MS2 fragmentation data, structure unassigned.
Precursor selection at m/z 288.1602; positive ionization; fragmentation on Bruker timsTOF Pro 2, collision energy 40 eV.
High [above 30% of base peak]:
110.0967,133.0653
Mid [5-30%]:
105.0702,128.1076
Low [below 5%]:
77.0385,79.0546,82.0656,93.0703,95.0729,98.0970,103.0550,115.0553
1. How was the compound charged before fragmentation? [M+H]+
2. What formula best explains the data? C17H21NO3
3. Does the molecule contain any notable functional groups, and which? amide; phenol; alcohol; benzene ring; piperidine
4. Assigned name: rac-3-[(1R,6S)-1-(hydroxymethyl)-2-azabicyclo[4.1.0]heptane-2-carbonyl]-2,3-dihydro-1H-inden-4-ol
5. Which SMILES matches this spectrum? O=C(C1CCc2cccc(O)c21)N1CCCC2CC21CO
